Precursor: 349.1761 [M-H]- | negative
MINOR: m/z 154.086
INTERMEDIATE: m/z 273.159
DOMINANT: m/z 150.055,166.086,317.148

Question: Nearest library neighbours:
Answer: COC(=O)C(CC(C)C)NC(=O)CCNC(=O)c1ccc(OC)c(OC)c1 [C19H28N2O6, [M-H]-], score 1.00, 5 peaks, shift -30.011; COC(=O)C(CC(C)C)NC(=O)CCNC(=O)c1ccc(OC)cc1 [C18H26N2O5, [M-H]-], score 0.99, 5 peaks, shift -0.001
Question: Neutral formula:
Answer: C18H26N2O5
Question: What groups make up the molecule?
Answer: ester, amide, methoxy, benzene ring
Question: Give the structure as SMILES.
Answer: COC(=O)C(CC(C)C)NC(=O)CCNC(=O)c1cccc(OC)c1
Question: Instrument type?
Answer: Orbitrap ID-X
Question: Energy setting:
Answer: NCE 15%
